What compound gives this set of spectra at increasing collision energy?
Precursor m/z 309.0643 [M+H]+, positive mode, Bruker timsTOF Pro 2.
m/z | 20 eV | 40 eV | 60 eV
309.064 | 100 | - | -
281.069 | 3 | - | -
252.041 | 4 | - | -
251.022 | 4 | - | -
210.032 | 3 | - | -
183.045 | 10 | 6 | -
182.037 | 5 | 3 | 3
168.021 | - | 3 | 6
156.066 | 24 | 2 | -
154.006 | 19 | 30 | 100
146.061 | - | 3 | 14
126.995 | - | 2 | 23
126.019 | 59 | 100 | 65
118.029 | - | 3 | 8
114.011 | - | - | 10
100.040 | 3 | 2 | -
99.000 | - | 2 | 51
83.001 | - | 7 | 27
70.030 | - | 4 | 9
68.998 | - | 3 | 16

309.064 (C14H14ClN2O4+) rules the low-energy spectrum, and 154.006 (C7H5ClNO+) rules the high-energy one.
FRAGMENTS: 154.006 C7H5ClNO+; 146.061 C9H8NO+; 126.995 C6H4ClO+; 126.019 C5H4NO3+; 99.000 C5H4Cl+; 68.998 C3HO2+
FORMULA: C14H13ClN2O4
SMILES: O=C(c1cc(OC)no1)N1CC(C)Oc2c(Cl)cccc21
